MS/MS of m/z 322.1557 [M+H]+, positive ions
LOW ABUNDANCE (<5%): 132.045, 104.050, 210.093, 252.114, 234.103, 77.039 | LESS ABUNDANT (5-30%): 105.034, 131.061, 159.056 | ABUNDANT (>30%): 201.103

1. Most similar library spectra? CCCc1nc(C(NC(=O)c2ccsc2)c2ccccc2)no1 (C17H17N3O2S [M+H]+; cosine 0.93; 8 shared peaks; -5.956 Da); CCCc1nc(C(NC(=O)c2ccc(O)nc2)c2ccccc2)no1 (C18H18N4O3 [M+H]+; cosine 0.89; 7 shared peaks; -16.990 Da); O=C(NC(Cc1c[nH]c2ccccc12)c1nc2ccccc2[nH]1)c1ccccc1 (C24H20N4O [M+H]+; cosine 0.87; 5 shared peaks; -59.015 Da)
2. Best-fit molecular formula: C19H19N3O2
3. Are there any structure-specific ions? 105.034 = benzoyl
4. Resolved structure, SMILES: CCCc1nc(C(NC(=O)c2ccccc2)c2ccccc2)no1
5. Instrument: Bruker timsTOF Pro 2
6. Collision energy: 20 eV
7. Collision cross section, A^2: 179.0
